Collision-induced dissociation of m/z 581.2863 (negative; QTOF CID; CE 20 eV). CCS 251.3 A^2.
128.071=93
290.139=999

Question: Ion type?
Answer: [2M-H]-
Question: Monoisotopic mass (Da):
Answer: 291.1471
Question: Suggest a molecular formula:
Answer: C16H21NO4
Question: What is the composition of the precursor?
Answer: C32H41N2O8-
Question: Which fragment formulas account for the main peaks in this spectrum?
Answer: 290.139 C16H20NO4-, 128.071 C6H10NO2-
Question: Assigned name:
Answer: 2-(1-{2-[3-(methoxymethyl)phenyl]acetyl}pyrrolidin-2-yl)acetic acid
Question: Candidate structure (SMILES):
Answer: COCc1cccc(CC(=O)N2CCCC2CC(=O)O)c1
